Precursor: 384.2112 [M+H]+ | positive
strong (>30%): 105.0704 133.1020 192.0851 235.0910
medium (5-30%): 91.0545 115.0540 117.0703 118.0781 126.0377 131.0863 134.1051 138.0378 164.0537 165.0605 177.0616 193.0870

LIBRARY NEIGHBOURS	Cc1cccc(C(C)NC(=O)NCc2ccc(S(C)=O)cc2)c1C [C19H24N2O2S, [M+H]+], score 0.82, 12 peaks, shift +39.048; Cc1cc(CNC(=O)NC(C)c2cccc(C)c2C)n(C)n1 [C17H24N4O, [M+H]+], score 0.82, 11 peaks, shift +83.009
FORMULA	C22H29N3OS
SMILES	Cc1ccc(C(C)NC(=O)N2CCC(c3nc4c(s3)CCC4)CC2)cc1C
INSTRUMENT	Bruker timsTOF Pro 2
COLLISION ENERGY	60 eV
CCS	186.1
